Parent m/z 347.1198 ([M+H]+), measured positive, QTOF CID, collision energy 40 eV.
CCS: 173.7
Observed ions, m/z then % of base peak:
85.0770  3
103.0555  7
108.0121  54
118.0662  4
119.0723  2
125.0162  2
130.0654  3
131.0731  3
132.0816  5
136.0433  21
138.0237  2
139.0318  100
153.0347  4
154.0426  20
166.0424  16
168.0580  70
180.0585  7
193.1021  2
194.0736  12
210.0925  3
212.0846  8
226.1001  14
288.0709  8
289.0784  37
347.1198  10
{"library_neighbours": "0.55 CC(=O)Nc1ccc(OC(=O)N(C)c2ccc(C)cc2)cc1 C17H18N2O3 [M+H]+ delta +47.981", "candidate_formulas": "C15H23ClN2O3S (+2.1 ppm), C10H17F3N4O6 (+7.2 ppm), C20H23ClOS (-9.5 ppm); 92 CHNOPSFCl formulas within 10 ppm", "formula": "C15H23ClN2O3S", "fragments": "289.0784 C12H18ClN2O2S+; 226.1001 C12H17ClNO+; 194.0736 C11H13ClN+; 168.0580 C9H11ClN+; 166.0424 C9H9ClN+; 154.0426 C8H9ClN+; 136.0433 C4H10NO2S+; 108.0121 C2H6NO2S+", "smiles": "CC1COC(c2ccccc2Cl)CN1CCCNS(C)(=O)=O"}
